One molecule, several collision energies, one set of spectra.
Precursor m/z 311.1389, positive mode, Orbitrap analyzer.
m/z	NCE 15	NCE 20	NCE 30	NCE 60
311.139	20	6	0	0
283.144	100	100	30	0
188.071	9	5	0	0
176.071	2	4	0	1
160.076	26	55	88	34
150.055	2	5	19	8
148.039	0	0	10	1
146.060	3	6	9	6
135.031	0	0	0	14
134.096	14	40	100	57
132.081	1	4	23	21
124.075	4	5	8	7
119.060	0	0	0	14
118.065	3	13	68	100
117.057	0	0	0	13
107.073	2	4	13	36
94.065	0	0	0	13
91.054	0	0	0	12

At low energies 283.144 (C17H19N2O2+) dominates the spectrum; 118.065 (C8H8N+) does so at high energies.
Q: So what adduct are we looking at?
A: [M+H]+
Q: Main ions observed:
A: 283.144 C17H19N2O2+, 160.076 C10H10NO+, 150.055 C8H8NO2+, 148.039 C8H6NO2+, 135.031 C7H5NO2+, 134.096 C9H12N+, 132.081 C9H10N+, 118.065 C8H8N+
Q: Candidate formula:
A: C18H18N2O3
Q: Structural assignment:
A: COc1ccccc1N1C(=O)CC(Nc2ccc(C)cc2)C1=O
